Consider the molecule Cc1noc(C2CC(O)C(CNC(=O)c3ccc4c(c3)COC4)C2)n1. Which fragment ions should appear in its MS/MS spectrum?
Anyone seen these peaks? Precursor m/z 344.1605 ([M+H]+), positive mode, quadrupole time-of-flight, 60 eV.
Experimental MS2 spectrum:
77.0398: 26, 79.0555: 20, 91.0546: 999, 119.0496: 595, 147.0445: 163
Ion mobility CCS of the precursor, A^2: 188.9
